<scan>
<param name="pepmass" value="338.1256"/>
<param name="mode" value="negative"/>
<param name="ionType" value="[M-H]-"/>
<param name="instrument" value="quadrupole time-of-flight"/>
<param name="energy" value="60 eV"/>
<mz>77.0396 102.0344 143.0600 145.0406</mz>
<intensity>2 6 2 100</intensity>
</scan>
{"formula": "C17H17N5O3", "fragments": "145.0406 C8H5N2O-", "smiles": "Cc1cc(C(=O)N2CCOCC2c2noc(-c3ccccc3)n2)[nH]n1"}
